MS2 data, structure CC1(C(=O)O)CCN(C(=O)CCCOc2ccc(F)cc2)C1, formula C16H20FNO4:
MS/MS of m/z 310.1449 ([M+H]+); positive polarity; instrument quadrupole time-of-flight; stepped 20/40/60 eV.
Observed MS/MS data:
{310.1452 / 25 = C16H21FNO4+; 198.1133 / 100; 130.0869 / 12 = C6H12NO2+; 128.0712 / 7 = C6H10NO2+; 112.0763 / 4 = C6H10NO+; 84.0818 / 15 = C5H10N+}
Collision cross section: 174.1
